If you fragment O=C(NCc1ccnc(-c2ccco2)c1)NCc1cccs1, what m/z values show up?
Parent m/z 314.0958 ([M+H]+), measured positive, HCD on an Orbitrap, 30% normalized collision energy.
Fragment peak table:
m/z	201.0659	314.0960	173.0712	217.0849	148.0756	135.0441	147.0917
Int.	999	323	100	92	80	36	34
ion	C11H9N2O2+	C16H16N3O2S+	C10H9N2O+	C11H11N3O2+	-	-	C9H11N2+
